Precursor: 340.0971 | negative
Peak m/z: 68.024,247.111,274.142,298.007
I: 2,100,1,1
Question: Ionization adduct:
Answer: [M-H]-
Question: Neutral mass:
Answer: 341.1045
Question: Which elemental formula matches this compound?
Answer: C14H19N3O5S
Question: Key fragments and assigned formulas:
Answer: 247.111 C13H15N2O3-
Question: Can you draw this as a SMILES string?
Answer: CNS(=O)(=O)N1CCN(C(=O)c2cccc3c2OCCO3)CC1
Question: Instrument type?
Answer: Bruker timsTOF Pro 2
Question: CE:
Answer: 40 eV
Question: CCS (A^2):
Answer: 193.8
